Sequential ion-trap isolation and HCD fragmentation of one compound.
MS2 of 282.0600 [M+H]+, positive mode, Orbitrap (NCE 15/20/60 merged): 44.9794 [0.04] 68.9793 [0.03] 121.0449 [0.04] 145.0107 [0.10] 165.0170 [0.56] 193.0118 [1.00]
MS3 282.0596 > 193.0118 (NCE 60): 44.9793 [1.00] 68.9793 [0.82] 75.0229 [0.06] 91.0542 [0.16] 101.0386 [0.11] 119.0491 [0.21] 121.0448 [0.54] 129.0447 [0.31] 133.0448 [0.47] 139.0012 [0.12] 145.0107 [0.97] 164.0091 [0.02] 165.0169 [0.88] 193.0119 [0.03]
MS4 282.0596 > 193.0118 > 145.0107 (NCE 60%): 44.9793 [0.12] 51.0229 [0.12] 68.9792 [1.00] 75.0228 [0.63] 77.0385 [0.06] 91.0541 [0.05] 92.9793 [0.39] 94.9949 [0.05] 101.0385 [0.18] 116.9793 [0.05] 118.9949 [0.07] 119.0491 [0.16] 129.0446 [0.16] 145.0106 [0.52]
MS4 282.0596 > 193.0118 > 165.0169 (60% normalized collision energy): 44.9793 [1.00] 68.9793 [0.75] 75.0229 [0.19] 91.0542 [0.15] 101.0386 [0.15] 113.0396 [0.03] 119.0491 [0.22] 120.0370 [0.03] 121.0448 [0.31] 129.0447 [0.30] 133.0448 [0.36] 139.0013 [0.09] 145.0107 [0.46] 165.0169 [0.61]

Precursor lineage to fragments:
C13H13FNO3S+ -(C3H7NO2)-> C10H6FOS+ -(CHFO)-> C9H5S+
C13H13FNO3S+ -(C3H7NO2)-> C10H6FOS+ -(CO)-> C9H6FS+
{"formula": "C13H12FNO3S", "smiles": "Cc1c(C(=O)NC(C)C(=O)O)sc2ccc(F)cc12"}
